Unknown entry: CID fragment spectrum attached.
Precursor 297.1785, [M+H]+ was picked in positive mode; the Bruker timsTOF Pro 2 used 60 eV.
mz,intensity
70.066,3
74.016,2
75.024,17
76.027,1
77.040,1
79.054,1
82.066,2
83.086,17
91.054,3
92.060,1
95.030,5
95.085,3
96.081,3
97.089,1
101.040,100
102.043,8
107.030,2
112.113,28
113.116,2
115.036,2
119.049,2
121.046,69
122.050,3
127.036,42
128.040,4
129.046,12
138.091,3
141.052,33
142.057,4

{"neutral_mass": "296.1700", "fragments": "141.052 C8H7F2+, 127.036 C7H5F2+, 112.113 C7H14N+, 95.030 C6H4F+, 83.086 C6H11+", "diagnostic_ions": "91.054 = benzyl/tropylium", "formula": "C16H22F2N2O", "rdbe": "6", "smiles": "CC1(C)CN(C(=O)CCc2cc(F)ccc2F)CCC1N", "name": "1-(4-amino-3,3-dimethylpiperidin-1-yl)-3-(2,5-difluorophenyl)propan-1-one"}
